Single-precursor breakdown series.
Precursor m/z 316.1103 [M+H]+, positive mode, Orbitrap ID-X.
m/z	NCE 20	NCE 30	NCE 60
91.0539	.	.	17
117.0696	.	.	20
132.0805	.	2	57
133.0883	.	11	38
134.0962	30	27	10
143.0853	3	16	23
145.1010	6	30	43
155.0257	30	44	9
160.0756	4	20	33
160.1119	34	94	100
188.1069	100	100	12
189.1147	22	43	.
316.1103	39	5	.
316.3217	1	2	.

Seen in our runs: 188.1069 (C12H14NO+) tops the low-energy scan, 160.1119 (C11H14N+) tops the high-energy scan.
Molecular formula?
C18H18ClNO2
Please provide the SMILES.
CC(Oc1ccccc1Cl)C(=O)Nc1ccc2c(c1)CCC2
